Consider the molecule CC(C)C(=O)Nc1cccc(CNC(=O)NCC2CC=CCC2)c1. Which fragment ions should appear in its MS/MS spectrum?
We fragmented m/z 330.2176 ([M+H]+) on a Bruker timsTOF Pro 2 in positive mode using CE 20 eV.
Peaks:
95.0859 = 18.4; 112.1125 = 66.3; 176.1074 = 100.0; 193.1341 = 42.2; 219.1129 = 4.5; 330.2181 = 9.1
